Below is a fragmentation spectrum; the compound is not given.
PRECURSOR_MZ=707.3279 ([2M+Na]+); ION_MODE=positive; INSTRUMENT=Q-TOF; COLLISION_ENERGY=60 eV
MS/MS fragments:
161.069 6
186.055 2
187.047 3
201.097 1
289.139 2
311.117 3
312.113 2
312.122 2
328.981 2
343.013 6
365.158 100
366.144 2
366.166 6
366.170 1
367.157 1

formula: C18H22N4O3
rdbe: 10
smiles: CC(NC(=O)NCc1ccc(OCC2CC2)nc1)c1ccnc(O)c1
